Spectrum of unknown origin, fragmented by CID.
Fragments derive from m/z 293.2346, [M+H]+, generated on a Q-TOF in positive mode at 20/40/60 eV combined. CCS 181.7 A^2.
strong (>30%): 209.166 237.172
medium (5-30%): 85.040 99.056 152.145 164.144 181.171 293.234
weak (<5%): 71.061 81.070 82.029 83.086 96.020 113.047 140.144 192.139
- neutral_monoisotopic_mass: 292.2263
- Give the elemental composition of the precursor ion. C16H29N4O+
- What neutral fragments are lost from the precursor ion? C4H8 (butene) to 237.172
- State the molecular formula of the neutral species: C16H28N4O
- Identify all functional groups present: amide
- Which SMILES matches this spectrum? CC1(CNC(=O)c2cn(C(C)(C)C)nn2)CCCCCC1
